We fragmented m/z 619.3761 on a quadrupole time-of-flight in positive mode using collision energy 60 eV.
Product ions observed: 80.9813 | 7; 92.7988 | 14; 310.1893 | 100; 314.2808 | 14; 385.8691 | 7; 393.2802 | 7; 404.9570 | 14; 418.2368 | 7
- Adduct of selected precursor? [2M+H]+
- Monoisotopic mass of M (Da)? 309.1841
- What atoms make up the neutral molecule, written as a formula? C19H23N3O
